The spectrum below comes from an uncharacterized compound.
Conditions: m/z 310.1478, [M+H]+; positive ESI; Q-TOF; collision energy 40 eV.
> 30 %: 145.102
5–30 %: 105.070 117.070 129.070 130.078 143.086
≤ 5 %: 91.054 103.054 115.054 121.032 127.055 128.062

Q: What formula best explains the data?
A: C16H23NO3S
Q: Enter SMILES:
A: Cc1cc(C)cc(C2(C(=O)NCCCS(C)(=O)=O)CC2)c1
